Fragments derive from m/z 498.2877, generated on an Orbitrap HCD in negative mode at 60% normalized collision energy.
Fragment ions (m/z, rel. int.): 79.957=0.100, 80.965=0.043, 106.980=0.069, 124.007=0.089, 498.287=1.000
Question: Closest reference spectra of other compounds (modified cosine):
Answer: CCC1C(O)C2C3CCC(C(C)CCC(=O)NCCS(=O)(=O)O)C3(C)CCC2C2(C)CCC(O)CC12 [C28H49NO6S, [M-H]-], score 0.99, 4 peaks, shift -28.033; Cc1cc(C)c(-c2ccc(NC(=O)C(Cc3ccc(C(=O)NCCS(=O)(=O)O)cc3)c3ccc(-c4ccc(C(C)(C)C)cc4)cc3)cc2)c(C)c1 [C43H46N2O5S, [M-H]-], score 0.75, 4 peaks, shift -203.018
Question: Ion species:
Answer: [M-H]-
Question: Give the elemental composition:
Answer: C26H45NO6S
Question: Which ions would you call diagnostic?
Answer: 124.007 = taurine, 79.957 = SO3 radical anion
Question: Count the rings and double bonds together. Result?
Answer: 5
Question: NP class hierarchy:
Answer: Terpenoids; Steroids
Question: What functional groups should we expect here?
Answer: amide, alcohol, sulfonic acid, steroid-type tetracycle
Question: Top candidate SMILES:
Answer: CC(CCC(=O)NCCS(=O)(=O)O)C1CCC2C3C(O)CC4CC(O)CCC4(C)C3CCC12C
Question: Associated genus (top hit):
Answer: Homo
